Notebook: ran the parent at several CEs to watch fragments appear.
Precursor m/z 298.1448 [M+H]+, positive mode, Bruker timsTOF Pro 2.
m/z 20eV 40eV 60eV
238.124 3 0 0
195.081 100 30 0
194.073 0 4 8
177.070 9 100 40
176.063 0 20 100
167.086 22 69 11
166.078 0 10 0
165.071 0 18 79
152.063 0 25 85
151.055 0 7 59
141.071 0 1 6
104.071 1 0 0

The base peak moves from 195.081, C14H11O+, at the lowest energy to 176.063, C14H8+, at the highest.
fragments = 195.081 C14H11O+; 177.070 C14H9+; 176.063 C14H8+; 167.086 C13H11+; 166.078 C13H10+; 165.071 C13H9+; 152.063 C12H8+; 151.055 C12H7+
formula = C18H19NO3
smiles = COC(=O)C(C)NC(=O)C1CC1c1cccc2ccccc12
name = methyl (2S)-2-{[2-(naphthalen-1-yl)cyclopropyl]formamido}propanoate
